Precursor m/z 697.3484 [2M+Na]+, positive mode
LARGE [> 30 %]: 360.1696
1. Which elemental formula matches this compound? C20H23N3O2
2. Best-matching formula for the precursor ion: C40H46N6NaO4+
3. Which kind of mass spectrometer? Bruker timsTOF Pro 2
4. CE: 20 eV
5. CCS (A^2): 258.3
